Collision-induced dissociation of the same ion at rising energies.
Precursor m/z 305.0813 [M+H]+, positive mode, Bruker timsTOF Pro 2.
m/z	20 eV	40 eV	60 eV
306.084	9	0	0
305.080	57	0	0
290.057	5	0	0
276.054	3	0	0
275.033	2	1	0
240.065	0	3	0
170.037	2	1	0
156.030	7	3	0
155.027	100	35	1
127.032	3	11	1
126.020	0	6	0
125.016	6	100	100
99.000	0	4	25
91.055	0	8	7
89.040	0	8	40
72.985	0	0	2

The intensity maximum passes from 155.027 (C8H8ClO+) at low energy to 125.016 (C7H6Cl+) at high energy.
{"fragments": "155.027 C8H8ClO+; 127.032 C7H8Cl+; 125.016 C7H6Cl+; 99.000 C5H4Cl+; 89.040 C7H5+", "formula": "C14H13ClN4O2", "smiles": "COc1ccc(Cl)cc1CNc1ncnc2onc(C)c12", "name": "N-[(5-chloro-2-methoxyphenyl)methyl]-3-methyl-[1,2]oxazolo[5,4-d]pyrimidin-4-amine"}
